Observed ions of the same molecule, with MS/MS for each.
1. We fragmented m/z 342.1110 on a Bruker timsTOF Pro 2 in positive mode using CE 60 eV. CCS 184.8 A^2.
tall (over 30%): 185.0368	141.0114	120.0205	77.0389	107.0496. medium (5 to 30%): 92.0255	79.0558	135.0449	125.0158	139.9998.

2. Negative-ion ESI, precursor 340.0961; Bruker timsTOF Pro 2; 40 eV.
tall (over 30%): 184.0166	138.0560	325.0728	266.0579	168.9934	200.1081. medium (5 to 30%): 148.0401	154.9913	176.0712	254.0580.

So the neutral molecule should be 341.1037 from 342.1110 as [M+H]+, 341.1034 from 340.0961 as [M-H]-.
{"formula": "C16H20ClNO5", "fragments": "from the [M-H]- precursor, 325.0728 C15H16ClNO5-; 266.0579 C13H13ClNO3-; 200.1081 C13H14NO-; 184.0166 C8H7ClNO2-; 138.0560 C7H8NO2-", "name": "rac-(1R,3S)-3-{[(3-chloro-4,5-dimethoxyphenyl)methyl]carbamoyl}cyclopentane-1-carboxylic acid", "smiles": "COc1cc(CNC(=O)C2CCC(C(=O)O)C2)cc(Cl)c1OC"}
